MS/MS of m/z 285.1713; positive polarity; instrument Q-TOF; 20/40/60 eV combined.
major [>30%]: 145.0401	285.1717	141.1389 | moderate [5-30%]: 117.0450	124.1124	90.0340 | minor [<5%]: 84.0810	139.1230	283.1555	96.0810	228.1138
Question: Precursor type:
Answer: [M+H]+
Question: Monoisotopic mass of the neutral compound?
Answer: 284.1637
Question: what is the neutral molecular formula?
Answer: C16H20N4O
Question: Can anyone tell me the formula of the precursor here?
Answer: C16H21N4O+
Question: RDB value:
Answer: 9
Question: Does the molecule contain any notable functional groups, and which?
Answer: amide, tertiary amine, pyridine, piperazine, pyrrolidine
Question: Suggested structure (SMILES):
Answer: CC1CN2CCCC2CN1C(=O)c1c[nH]c2cccnc12
